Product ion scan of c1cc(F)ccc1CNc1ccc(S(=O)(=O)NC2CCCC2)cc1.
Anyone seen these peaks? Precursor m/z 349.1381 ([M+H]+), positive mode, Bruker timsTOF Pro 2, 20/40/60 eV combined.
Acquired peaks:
83.030/5%; 92.050/3% "C6H6N+"; 108.045/3%; 109.046/100% "C7H6F+"; 156.012/10% "C6H6NO2S+"; 176.132/3%; 200.088/6% "C13H11FN+"; 201.096/7%
Collision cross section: 175.7
